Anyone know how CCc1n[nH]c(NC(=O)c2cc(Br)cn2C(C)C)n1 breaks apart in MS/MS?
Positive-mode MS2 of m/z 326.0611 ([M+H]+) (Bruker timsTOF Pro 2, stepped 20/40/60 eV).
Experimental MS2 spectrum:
326.061,5 213.986,100 171.940,82 143.945,33 116.934,5 92.934,5
